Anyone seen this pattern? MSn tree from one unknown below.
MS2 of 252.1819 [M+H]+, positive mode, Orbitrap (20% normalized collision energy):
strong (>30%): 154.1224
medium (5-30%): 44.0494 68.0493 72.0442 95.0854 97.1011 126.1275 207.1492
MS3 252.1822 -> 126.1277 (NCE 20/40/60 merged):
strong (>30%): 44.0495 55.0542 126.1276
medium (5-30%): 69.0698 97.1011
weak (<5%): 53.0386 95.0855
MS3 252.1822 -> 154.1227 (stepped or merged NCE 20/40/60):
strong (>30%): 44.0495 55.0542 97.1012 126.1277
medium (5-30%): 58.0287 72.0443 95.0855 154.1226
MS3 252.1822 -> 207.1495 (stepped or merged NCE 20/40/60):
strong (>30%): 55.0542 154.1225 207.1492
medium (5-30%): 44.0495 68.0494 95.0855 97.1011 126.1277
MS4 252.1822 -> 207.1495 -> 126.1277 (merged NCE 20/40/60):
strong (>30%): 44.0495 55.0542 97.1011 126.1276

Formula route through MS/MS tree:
C12H22N5O+ -(C4H6N4O)-> C8H16N+
C12H22N5O+ -(C3H6N4)-> C9H16NO+
FORMULA	C12H21N5O
SMILES	NCc1cn(CC(=O)NCC2CCCCC2)nn1
